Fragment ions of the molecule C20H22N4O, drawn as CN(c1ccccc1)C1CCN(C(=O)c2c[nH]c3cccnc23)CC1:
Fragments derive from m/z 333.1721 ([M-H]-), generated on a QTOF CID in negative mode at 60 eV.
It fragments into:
116.0382 -> 1000
226.0988 -> 481
117.0465 -> 332
144.0318 -> 305
172.0536 -> 251
184.0524 -> 203
106.0650 -> 104
141.0440 -> 64
CCS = 188.9
